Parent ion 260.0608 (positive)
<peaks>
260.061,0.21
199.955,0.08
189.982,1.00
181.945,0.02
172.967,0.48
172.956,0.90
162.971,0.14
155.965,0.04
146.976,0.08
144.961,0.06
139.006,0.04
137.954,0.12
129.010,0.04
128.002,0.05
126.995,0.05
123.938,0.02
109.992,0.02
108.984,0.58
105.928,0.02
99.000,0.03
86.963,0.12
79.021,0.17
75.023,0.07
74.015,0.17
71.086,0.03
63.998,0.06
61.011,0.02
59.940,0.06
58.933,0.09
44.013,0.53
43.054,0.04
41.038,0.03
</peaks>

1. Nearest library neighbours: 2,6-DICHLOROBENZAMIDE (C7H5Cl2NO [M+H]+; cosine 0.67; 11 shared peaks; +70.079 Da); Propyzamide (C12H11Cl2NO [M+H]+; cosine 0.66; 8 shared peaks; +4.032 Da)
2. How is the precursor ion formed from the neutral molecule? [M+H]+
3. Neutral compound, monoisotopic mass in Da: 259.0531
4. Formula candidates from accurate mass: C6H12F2N3O4P (+0.7 ppm), C12H15Cl2NO (+1.8 ppm), C9H16Cl2FNO2 (-2.7 ppm); 15 CHNOPSFCl formulas within 5 ppm
5. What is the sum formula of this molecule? C12H15Cl2NO
6. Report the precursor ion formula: C12H16Cl2NO+
7. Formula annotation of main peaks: 189.982 C7H6Cl2NO+, 172.956 C7H3Cl2O+, 108.984 C6H2Cl+, 74.015 C6H2+, 44.013 CH2NO+
8. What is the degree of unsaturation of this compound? 5
9. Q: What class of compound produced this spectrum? Benzenoids > Benzene and substituted derivatives > Benzoic acids and derivatives
10. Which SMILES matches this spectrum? c1(C(=O)NC(C)CCC)ccc(Cl)c(Cl)c1
11. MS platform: Orbitrap ID-X, MSn scans merged into one pseudo-MS2
12. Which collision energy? NCE 20/30/40/60 merged
